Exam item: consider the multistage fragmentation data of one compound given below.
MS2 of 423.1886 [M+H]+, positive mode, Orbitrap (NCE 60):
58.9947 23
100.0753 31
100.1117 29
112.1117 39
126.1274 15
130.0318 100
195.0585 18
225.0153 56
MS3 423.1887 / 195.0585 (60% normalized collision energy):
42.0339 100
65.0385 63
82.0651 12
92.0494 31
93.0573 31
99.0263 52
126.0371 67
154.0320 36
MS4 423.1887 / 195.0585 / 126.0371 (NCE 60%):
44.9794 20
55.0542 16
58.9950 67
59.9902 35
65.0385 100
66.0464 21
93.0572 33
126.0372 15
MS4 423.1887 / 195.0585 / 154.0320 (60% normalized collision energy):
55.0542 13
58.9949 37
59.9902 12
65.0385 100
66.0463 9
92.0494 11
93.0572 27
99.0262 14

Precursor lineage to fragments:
C20H31N4O2S2+, minus C11H20N2OS gives C9H11N2OS+, minus C3H3NO gives C6H8NS+
C20H31N4O2S2+, minus C11H20N2OS gives C9H11N2OS+, minus C2H3N gives C7H8NOS+
Formula	C20H30N4O2S2
Smiles	Cc1sc2nc(CSC(C)C(=O)NCCN3CCCC(C)C3)[nH]c(=O)c2c1C
